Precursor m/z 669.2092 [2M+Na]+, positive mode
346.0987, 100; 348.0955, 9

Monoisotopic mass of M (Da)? 323.1092. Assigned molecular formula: C18H17N3OS. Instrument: Bruker timsTOF Pro 2. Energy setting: stepped 20/40/60 eV. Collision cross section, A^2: 265.8.
